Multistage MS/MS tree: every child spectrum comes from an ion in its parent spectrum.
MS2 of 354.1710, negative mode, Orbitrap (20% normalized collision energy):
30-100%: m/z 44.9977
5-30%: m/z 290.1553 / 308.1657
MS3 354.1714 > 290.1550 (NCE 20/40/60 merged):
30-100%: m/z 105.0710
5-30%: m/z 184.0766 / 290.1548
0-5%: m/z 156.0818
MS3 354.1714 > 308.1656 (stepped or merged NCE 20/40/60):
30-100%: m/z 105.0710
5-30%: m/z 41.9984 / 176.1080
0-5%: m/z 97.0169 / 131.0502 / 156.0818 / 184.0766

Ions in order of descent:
C21H24NO4- -(CH4O3)-> C20H20NO-
C21H24NO4- -(CH2O2)-> C20H22NO2-
Adduct: [M+HCOO]-
Formula: C20H23NO2
Smiles: c1ccc2c(c1)CC(O)(CNC(=O)Cc1cccc(C)c1)CC2
